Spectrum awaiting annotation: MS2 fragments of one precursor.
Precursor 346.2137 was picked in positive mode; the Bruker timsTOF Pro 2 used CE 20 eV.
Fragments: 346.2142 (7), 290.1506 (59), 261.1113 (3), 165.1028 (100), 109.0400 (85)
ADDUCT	[M+H]+
FORMULA	C19H27N3O3
SMILES	O=C(Nc1cc(OCC)ccc1OCC)c1cnn(C(C)(C)C)c1C
NAME	1-tert-butyl-N-(2,5-diethoxyphenyl)-5-methyl-1H-pyrazole-4-carboxamide
